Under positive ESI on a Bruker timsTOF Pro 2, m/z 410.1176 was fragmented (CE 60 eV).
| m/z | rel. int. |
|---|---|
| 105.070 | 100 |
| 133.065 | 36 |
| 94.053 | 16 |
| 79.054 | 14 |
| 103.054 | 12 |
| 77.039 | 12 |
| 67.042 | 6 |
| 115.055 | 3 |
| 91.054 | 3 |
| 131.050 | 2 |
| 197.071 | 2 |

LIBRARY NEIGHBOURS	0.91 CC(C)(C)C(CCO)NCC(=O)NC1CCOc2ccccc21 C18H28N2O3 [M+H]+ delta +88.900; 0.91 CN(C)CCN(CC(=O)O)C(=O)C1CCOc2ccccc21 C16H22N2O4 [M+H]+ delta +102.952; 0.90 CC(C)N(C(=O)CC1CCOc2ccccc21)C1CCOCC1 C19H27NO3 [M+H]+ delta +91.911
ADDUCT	[M+H]+
FORMULA	C21H19N3O4S
DIAGNOSTIC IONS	91.054 = benzyl/tropylium, 77.039 = phenyl
SMILES	O=C(NC1CCOc2ccccc21)c1ccc(S(=O)(=O)Nc2ccncc2)cc1
